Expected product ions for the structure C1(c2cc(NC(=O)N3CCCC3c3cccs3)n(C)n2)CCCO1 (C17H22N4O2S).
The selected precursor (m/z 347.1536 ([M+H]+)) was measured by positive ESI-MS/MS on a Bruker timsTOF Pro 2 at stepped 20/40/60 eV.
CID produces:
idx	m/e	Abund %
1	194.0928	100
2	176.0822	73
3	347.1543	68
4	137.0432	36
5	154.0689	29
6	136.0512	18
7	97.0111	12
8	135.0557	11
9	133.0765	10
10	103.0547	7
11	164.0822	6
12	135.0268	4
13	106.0654	4
14	118.0534	4
15	83.0246	4
16	180.0482	4
